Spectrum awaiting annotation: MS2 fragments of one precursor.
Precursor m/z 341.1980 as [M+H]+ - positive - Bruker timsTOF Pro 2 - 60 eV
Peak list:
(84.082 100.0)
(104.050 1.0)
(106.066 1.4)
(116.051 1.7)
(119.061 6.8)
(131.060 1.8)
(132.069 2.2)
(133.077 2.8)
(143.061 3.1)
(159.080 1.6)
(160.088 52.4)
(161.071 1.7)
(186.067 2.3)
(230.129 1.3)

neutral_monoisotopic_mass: 340.1899
What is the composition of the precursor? C19H25N4O2+
Note: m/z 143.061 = C9H7N2+
Loss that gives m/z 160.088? C10H15NO2
Empirical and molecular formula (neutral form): C19H24N4O2
Which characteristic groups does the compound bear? amide, benzene ring, piperidine, imidazole
Proposed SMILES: CCCC(=O)N1CCCCC1C(=O)Nc1ccc(-c2ncc[nH]2)cc1
